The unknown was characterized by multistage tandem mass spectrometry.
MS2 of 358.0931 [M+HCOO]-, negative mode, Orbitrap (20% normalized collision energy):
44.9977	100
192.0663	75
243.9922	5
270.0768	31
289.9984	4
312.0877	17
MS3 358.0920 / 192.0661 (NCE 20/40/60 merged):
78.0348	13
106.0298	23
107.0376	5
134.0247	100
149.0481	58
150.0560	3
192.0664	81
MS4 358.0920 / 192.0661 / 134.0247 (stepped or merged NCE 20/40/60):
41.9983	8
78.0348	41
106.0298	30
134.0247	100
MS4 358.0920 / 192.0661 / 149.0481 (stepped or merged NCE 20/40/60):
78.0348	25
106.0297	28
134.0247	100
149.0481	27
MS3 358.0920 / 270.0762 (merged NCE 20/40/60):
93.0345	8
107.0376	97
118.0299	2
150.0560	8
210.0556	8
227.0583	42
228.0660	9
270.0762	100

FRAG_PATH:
C18H16NO7-, minus C8H6O4 gives C10H10NO3-, minus C3H6O gives C7H4NO2-
C18H16NO7-, minus C8H6O4 gives C10H10NO3-, minus C2H3O gives C8H7NO2-
C18H16NO7-, minus C3H4O3 gives C15H12NO4-
formula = C17H15NO5
smiles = CC(=O)Nc1ccc(OC2(C)OC(=O)c3ccccc3O2)cc1
name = Parcetasal
